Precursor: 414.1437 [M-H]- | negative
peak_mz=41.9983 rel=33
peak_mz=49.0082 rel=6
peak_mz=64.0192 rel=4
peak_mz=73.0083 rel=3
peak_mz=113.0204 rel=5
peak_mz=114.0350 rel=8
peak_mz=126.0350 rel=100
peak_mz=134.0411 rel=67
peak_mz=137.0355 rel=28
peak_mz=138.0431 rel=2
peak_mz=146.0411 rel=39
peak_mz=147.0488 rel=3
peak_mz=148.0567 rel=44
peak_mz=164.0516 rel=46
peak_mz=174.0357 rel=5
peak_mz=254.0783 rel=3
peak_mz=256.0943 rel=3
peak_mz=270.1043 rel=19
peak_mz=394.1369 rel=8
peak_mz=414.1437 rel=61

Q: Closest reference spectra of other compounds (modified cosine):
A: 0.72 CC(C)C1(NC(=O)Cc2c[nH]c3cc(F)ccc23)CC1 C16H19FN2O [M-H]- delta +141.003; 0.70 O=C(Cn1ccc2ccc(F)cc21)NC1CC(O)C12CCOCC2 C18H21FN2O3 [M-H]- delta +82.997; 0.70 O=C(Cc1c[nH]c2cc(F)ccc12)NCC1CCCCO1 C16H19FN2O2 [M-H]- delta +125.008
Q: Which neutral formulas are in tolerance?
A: C22H20F3N3O2 (+0.5 ppm), C17H26FN5O2S2 (-0.5 ppm), C13H23F2N5O8 (-1.2 ppm), C19H24ClF6N (+2.0 ppm), C10H24F3N5O9 (-3.9 ppm); 75 CHNOPSFCl formulas within 5 ppm
Q: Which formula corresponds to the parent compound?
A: C22H20F3N3O2
Q: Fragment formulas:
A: 270.1043 C15H13FN3O-, 164.0516 C9H7FNO-, 148.0567 C9H7FN-, 146.0411 C9H5FN-, 137.0355 C6H5N2O2-, 134.0411 C8H5FN-, 126.0350 C9H4N-, 41.9983 CNO-
Q: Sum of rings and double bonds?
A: 13
Q: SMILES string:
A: c1(CN2CCCC(NC(=O)Cc3c[nH]c4ccc(F)cc34)C2=O)ccc(F)cc1F
Q: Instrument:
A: Orbitrap ID-X, MSn scans merged into one pseudo-MS2
Q: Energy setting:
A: NCE 20/40/45/60 merged
